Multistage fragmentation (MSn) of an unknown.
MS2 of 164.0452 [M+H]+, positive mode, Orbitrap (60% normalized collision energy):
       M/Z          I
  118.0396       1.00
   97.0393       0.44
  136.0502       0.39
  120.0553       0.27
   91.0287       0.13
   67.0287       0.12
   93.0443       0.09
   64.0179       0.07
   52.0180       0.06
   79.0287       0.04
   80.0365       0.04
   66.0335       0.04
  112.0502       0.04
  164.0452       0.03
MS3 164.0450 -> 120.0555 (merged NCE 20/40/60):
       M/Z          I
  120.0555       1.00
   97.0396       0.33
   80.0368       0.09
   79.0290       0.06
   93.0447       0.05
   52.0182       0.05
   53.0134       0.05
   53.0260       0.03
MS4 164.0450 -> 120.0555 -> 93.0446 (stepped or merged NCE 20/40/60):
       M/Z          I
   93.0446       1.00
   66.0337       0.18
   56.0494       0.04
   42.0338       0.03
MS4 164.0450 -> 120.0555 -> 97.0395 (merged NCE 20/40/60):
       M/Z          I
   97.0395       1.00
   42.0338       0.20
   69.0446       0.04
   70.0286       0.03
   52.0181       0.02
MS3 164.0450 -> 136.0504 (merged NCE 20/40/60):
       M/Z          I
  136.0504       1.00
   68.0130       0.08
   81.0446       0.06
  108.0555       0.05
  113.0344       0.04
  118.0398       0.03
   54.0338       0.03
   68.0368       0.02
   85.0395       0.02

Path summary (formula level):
C7H6N3O2+ -(CO2)-> C6H6N3+ -(CHN)-> C5H5N2+
C7H6N3O2+ -(CO)-> C6H6N3O+
Question: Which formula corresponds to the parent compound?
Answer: C7H5N3O2
Question: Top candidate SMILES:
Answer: O=C(O)c1cnc2nccn2c1
Question: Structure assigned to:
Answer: IMIDAZO[1,2-A]PYRIMIDINE-6-CARBOXYLIC ACID
